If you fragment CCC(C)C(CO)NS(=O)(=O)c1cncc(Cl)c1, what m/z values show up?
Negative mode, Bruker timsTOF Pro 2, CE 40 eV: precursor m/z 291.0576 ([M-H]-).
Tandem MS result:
Dominant [30-100%]: m/z 111.9966 [C5H3ClN-]; 127.0076; 127.9916; 175.9581 [C5H3ClNO2S-]; 190.9691 [C5H4ClN2O2S-]
Intermediate [5-30%]: m/z 92.0144
Minor [0-5%]: m/z 64.9713 [HO2S-]; 77.9665 [NO2S-]; 91.0307
CCS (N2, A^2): 160.6
